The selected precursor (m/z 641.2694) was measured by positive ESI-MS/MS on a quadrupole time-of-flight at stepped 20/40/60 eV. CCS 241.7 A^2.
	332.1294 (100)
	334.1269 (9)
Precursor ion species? [2M+Na]+. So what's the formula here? C16H23NO3S. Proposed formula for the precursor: C32H46N2NaO6S2+. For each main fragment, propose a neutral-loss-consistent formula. 332.1294 C16H23NNaO3S+.
